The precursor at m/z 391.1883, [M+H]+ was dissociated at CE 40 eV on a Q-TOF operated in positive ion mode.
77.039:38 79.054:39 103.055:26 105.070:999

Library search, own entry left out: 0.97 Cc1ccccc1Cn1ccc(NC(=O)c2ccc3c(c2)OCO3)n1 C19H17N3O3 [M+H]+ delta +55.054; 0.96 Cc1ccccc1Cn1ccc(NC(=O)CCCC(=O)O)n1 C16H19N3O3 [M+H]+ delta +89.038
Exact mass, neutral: 390.1804
Formulas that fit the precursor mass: C12H31ClN6O4S (-1.5 ppm), C21H22N6O2 (+1.5 ppm), C17H28ClFN4O3 (-6.1 ppm), C23H31ClOS (+6.7 ppm); 100 CHNOPSFCl formulas within 10 ppm
Which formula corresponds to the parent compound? C21H22N6O2
Can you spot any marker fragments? 77.039 = phenyl
Substructures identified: amide; lactam; benzene ring
Putative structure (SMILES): c1cc(CN2C(=O)CCC2C(=O)NCc2nnnn2-c2ccccc2)ccc1C
